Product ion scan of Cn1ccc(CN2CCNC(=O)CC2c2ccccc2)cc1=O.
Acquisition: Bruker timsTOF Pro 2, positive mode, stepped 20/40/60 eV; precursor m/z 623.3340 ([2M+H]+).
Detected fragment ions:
312.1708 999
174.0917 296
295.1447 130
131.0496 118
208.1090 74
182.1288 70
165.1023 50
270.1620 32
Ion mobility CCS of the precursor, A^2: 240.2
